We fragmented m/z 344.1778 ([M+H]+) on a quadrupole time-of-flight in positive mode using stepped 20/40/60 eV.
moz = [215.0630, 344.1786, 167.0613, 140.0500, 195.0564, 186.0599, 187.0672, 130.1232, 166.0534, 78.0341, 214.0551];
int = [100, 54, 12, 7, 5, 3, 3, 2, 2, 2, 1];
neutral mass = 343.1696
formula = C19H22FN3O2
rdbe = 10
smiles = CC1CN(C(=O)c2cccnc2Nc2ccccc2F)CC(C)(C)O1
name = N-(2-fluorophenyl)-3-(2,2,6-trimethylmorpholine-4-carbonyl)pyridin-2-amine
